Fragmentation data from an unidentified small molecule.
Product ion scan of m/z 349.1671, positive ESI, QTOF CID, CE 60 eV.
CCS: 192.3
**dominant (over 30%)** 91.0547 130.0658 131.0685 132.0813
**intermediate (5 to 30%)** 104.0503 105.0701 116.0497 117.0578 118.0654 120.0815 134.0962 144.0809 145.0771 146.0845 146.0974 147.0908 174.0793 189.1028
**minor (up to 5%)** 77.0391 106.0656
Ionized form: [M+H]+
Neutral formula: C20H20N4O2
Propose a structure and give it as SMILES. CN1CCN(C(=O)C(=O)Nc2ccc(CC#N)cc2)Cc2ccccc21
